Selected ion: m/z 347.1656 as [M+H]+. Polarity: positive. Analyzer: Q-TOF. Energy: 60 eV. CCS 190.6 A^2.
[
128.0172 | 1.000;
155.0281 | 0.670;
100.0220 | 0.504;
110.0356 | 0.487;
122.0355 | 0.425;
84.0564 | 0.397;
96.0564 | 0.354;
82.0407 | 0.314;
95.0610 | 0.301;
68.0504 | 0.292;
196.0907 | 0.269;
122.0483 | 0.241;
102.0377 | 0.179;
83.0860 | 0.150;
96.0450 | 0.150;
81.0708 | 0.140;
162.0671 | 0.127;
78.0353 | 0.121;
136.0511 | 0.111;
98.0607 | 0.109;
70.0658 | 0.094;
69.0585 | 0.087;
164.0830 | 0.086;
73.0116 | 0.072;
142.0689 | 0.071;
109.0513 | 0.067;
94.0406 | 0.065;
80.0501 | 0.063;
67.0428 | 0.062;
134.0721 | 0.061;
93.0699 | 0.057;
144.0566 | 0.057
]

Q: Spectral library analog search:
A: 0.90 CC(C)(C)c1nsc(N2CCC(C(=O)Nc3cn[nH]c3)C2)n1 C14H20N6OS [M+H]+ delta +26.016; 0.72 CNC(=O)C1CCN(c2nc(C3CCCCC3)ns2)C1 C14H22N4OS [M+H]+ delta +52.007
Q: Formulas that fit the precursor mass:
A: C11H26N2O10 (-1.2 ppm), C16H22N6OS (+2.1 ppm), C12H22N6O6 (-5.1 ppm); 60 CHNOPSFCl formulas within 10 ppm
Q: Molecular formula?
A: C16H22N6OS
Q: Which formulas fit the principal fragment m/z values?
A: 122.0355 C5H4N3O+; 110.0356 C4H4N3O+; 96.0564 C4H6N3+; 84.0564 C3H6N3+; 82.0407 C3H4N3+
Q: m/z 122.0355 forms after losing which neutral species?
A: C11H19N3S
Q: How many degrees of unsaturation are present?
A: 9
Q: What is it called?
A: 1-(3-cyclohexyl-1,2,4-thiadiazol-5-yl)-N-(1H-pyrazol-4-yl)pyrrolidine-3-carboxamide
Q: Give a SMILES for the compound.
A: O=C(Nc1cn[nH]c1)C1CCN(c2nc(C3CCCCC3)ns2)C1
